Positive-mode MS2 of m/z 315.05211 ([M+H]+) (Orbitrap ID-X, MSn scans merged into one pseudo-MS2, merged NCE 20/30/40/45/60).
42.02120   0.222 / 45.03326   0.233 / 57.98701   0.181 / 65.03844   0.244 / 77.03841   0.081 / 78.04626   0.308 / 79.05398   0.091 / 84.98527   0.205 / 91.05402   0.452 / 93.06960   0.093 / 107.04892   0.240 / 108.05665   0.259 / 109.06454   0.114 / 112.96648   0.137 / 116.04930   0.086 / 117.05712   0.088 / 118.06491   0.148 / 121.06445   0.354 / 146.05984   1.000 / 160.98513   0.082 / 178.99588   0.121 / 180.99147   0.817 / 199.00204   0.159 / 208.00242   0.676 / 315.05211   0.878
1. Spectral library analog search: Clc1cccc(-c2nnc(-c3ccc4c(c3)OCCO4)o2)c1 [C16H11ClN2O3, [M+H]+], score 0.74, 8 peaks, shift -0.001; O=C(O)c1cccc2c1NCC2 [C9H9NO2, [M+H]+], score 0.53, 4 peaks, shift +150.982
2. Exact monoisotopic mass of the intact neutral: 314.0449
3. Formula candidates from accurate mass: C12H9F3N4OS (-0.3 ppm), C16H11ClN2O3 (-3.1 ppm), C13H11FO8 (+3.3 ppm), C8H13Cl2FN6O2 (-4.1 ppm), C10H16Cl2F4O2 (-4.8 ppm); 42 CHNOPSFCl formulas within 5 ppm
4. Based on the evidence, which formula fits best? C12H9F3N4OS
5. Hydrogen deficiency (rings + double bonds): 9
6. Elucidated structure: Cc1cccc(OCc2nn3c(C(F)(F)F)nnc3s2)c1
